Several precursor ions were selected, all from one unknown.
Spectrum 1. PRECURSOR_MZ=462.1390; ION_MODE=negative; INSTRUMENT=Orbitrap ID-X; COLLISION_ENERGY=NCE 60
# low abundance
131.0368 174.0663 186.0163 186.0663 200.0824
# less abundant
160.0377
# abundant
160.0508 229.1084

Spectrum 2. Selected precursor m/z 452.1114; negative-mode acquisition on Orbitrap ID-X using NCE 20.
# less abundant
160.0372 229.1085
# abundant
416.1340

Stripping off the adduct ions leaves 417.1408 from 462.1390 as [M+HCOO]-; 417.1420 from 452.1114 as [M+Cl]-.
Empirical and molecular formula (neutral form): C20H18F3N5O2. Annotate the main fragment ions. from the [M+Cl]- precursor, 416.1340 C20H17F3N5O2-; 229.1085 C12H13N4O-; 160.0372 C7H5F3N-. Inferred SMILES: C1CN(C(=O)Nc2ccc(C(F)(F)F)cc2)CCN1c1ccc(-c2ccco2)nn1.
